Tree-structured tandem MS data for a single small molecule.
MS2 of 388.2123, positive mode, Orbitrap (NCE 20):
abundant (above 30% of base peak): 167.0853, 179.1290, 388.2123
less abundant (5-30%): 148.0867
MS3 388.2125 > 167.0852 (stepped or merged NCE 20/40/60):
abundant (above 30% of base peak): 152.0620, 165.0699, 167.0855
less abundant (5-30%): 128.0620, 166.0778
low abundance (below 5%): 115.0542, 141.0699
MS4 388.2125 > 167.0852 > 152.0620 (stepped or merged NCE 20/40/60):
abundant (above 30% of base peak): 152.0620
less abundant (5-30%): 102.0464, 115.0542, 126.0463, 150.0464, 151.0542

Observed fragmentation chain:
C23H26N5O+ -(C10H15N5O)-> C13H11+ -(CH3)-> C12H8+
adduct	[M+H]+
formula	C23H25N5O
smiles	Cc1ccc(N2CC(N(C)C(=O)NC(c3ccccc3)c3ccccc3)C2)nn1
